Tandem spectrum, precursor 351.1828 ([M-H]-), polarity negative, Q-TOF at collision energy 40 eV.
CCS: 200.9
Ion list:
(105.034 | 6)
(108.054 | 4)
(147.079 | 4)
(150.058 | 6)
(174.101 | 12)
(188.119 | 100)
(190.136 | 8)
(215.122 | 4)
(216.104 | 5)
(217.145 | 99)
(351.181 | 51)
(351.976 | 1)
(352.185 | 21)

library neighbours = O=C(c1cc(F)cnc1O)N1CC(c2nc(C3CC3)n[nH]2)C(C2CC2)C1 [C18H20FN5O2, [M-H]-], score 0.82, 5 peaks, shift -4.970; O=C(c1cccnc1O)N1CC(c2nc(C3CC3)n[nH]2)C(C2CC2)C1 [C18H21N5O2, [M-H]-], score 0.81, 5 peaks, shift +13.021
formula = C20H24N4O2
rdbe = 11
name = 3-cyclopropyl-5-[(3R,4R)-4-cyclopropyl-1-(2-cyclopropylfuran-3-carbonyl)pyrrolidin-3-yl]-1H-1,2,4-triazole
smiles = O=C(c1ccoc1C1CC1)N1CC(c2nc(C3CC3)n[nH]2)C(C2CC2)C1
